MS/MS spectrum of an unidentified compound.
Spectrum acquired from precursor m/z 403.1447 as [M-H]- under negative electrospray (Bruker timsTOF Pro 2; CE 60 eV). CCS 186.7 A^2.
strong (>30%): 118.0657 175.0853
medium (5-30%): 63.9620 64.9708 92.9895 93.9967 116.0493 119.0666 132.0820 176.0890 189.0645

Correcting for [M-H]-, the parent compound comes out at 403.1447 + 1.0073 = 404.1520 Da.
Taking C19H24N4O4S from the 148 candidates at 10 ppm (+0.4 ppm error, RDBE 10).
How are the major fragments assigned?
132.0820 C9H10N-, loss of C10H13N3O4S
118.0657 C8H8N-, loss of C11H15N3O4S
93.9967 CH4NO2S-, loss of C18H19N3O2
92.9895 CH3NO2S-, loss of C18H20N3O2
64.9708 HO2S-, loss of C19H22N4O2
Possible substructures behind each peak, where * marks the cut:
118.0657 *Cc1ccc(CN*)cc1
93.9967 *S(=O)(=O)NC
92.9895 *S(=O)(=O)NC
Record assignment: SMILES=CNS(=O)(=O)Cc1ccc(CNC(=O)CNC(=O)NCc2ccccc2)cc1; formula=C19H24N4O4S
